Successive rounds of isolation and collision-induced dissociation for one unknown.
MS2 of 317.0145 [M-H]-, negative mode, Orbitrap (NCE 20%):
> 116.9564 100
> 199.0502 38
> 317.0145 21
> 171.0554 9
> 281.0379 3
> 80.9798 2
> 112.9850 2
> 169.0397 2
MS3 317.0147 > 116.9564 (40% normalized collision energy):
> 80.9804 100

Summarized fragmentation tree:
C15H10ClN2O2S- -(C11H8N2O2)-> C4H2ClS-
{"formula": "C15H11ClN2O2S", "smiles": "O=C(NCc1cncc(-c2ccoc2)c1)c1ccc(Cl)s1"}
